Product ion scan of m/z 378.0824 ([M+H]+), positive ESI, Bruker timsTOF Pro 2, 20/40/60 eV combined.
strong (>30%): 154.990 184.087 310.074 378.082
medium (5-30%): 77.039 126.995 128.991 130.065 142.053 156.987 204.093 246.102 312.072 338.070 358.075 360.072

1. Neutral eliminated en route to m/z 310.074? CH2F2O
2. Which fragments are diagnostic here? 77.039 = phenyl
3. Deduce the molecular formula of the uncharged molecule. C18H14ClF2N3O2
4. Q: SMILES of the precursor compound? Cc1cn(-c2ccccc2)nc1NC(=O)c1cc(Cl)ccc1OC(F)F
